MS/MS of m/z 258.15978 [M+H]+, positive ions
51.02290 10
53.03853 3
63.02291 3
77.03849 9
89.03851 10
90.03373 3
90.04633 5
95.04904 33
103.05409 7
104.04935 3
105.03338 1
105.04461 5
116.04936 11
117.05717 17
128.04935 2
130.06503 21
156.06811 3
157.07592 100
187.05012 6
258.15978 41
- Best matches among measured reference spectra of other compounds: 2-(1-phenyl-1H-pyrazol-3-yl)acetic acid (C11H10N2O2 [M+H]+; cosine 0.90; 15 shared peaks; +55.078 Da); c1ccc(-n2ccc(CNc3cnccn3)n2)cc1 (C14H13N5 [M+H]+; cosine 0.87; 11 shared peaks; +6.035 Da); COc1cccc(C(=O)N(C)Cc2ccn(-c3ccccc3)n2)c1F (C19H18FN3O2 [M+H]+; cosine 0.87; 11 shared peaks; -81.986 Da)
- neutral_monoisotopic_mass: 257.1528
- Provide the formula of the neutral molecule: C15H19N3O
- Groups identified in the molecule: alcohol, tertiary amine, benzene ring, piperidine, pyrazole
- Proposed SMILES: OC1CCN(Cc2ccn(-c3ccccc3)n2)CC1
- Instrument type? Orbitrap ID-X, MSn scans merged into one pseudo-MS2
- Energy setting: merged NCE 20/30/40/60
